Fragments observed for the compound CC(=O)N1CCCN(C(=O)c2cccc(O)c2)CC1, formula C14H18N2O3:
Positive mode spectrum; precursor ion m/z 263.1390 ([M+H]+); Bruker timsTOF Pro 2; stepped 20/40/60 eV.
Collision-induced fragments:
- abundant: 121.0290 93.0339
- less abundant: 263.1398 221.1288 65.0390
Collision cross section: 156.7
